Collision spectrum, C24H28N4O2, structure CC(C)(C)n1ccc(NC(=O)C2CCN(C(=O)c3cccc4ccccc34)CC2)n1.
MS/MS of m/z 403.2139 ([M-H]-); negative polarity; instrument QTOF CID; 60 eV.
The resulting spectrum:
strong (>30%): 82.040 108.020 127.055
medium (5-30%): 176.083
weak (<5%): 152.051 347.151
